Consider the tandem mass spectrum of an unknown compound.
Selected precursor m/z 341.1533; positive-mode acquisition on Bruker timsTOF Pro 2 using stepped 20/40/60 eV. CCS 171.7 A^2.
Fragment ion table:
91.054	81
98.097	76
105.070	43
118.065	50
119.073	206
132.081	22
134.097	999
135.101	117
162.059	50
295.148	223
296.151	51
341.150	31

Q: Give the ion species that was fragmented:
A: [M+H]+
Q: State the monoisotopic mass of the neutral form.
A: 340.1457
Q: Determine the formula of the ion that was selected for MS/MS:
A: C16H25N2O4S+
Q: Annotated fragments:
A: 295.148 C15H23N2O2S+; 134.097 C9H12N+; 119.073 C8H9N+; 98.097 C6H12N+; 91.054 C7H7+
Q: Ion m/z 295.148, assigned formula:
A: C15H23N2O2S+
Q: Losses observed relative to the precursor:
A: CH2O2 (formic acid (or H2O + CO)) to 295.148
Q: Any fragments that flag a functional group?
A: 91.054 = benzyl/tropylium
Q: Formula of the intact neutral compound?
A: C16H24N2O4S
Q: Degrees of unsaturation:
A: 6
Q: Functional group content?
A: carboxylic acid; sulfonamide; benzene ring
Q: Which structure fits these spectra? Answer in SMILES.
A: CN(C(Cc1ccccc1)C(=O)O)S(=O)(=O)N1CCCCCC1
